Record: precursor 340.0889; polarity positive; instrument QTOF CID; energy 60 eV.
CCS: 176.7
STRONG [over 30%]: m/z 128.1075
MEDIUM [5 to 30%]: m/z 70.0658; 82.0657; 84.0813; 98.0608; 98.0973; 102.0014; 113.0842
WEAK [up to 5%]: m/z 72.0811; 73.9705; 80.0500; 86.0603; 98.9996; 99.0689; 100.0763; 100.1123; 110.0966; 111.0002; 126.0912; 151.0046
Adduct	[M+H]+
Formula	C15H18ClN3O2S
Smiles	CC1CN(CCSc2nnc(-c3ccccc3Cl)o2)CCO1
